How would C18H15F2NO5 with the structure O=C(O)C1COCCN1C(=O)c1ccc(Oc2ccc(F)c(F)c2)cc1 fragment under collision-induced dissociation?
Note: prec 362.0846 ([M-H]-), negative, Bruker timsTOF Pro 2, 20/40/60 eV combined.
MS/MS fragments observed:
[249.037]=100
[129.016]=88
[205.047]=62
[362.085]=11
[318.095]=3
CCS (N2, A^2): 187.1
